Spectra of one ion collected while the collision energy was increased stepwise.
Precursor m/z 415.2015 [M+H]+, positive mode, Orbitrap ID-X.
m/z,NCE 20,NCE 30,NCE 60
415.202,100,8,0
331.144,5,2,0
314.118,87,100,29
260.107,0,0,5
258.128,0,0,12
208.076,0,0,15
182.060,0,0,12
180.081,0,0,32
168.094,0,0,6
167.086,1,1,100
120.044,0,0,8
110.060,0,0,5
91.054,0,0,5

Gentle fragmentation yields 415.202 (C26H27N2O3+) as the main ion, while stronger fragmentation makes 167.086 (C13H11+) the main ion.
1. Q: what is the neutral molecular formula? C26H26N2O3
2. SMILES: O=C(NCC1CCCO1)c1cccc(NC(=O)C(c2ccccc2)c2ccccc2)c1
